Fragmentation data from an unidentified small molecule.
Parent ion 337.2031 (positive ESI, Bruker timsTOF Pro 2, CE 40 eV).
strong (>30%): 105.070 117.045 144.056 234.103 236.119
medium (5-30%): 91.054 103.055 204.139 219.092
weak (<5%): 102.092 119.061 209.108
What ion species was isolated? [M+H]+. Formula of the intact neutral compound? C20H24N4O. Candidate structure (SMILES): C1CC(CO)N(Cc2ccccc2CNc2nc(C)ccc2C#N)C1.
